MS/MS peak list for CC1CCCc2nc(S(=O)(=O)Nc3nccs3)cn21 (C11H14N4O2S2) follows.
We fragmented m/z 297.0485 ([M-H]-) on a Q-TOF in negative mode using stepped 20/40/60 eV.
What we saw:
>30%: 97.994 [C3H2N2S-] / 199.055 [C8H11N2O2S-] / 297.048 [C11H13N4O2S2-]. 5-30%: 135.093 [C8H11N2-] / 233.087. <5%: 205.076.
Ion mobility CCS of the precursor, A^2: 228.4
